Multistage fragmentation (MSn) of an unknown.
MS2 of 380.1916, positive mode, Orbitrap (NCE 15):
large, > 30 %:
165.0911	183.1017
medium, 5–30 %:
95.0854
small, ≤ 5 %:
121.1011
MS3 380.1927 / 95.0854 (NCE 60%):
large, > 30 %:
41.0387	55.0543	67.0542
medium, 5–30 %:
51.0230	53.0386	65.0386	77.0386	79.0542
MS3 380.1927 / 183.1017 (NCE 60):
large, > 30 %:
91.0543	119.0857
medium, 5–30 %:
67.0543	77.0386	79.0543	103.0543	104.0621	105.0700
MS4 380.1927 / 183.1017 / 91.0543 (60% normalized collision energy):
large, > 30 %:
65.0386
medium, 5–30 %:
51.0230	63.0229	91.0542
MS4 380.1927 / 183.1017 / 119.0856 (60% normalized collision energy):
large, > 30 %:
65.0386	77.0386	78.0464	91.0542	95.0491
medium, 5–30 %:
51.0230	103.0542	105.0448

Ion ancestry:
C16H30NO9+, minus C9H19NO9 gives C7H11+
C16H30NO9+, minus C6H15NO6 gives C10H15O3+, minus C3H8O3 gives C7H7+
C16H30NO9+, minus C6H15NO6 gives C10H15O3+, minus CH4O3 gives C9H11+
Which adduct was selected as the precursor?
[M+NH4]+
Which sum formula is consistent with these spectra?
C16H26O9
Chemical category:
Prenol lipids / Terpene glycosides
Structure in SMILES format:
CC1=C(COC2OC(CO)C(O)C(O)C2O)C(C(CO)C(=O)O)CC1
